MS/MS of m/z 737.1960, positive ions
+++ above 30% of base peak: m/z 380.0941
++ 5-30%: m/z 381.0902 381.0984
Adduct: [2M+Na]+
Neutral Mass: 357.1037
Formula: C17H13F2N5O2
Precursor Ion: C34H26F4N10NaO4+
Instrument: Bruker timsTOF Pro 2
Collision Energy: stepped 20/40/60 eV
Ccs: 233.7
